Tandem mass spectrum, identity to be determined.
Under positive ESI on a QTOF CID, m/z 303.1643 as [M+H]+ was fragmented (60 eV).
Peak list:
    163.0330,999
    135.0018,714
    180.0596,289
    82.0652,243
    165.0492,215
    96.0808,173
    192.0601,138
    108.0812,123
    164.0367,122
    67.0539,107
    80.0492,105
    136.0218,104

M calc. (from [M+H]+): 303.1643 - 1.0073 = 302.1570 Da
How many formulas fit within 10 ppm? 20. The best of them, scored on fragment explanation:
C16H22N4S +1.7 ppm, 96%
C15H24ClFN2O +3.0 ppm, 96%
C14H24FN2O2P +3.6 ppm, 93%
C13H20F2N4O2 +5.3 ppm, 96%
Candidate C16H22N4S preferred (+1.7 ppm, RDBE 8); candidates such as C13H20F2N4O2 achieve the same coverage only with more heteroatom kinds.
Annotated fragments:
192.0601 C9H10N3S+, loss of C7H13N
180.0596 C8H10N3S+, loss of C8H13N
165.0492 C8H9N2S+, loss of C8H14N2
163.0330 C8H7N2S+, loss of C8H16N2
135.0018 C6H3N2S+, loss of C10H20N2
108.0812 C7H10N+, loss of C9H13N3S
96.0808 C6H10N+, loss of C10H13N3S
82.0652 C5H8N+, loss of C11H15N3S
67.0539 C5H7+, loss of C11H16N4S
Structural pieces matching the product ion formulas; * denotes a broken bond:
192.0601 *CNc1nc(CC)nc2sccc12
180.0596 *Nc1nc(CC)nc2sccc12
165.0492 *c1nc(CC)nc2sccc12
163.0330 *c1nc(CC)nc2sccc12
Formula C16H22N4S - structure CCc1nc(NCC2(C3CC3)CCNC2)c2ccsc2n1.
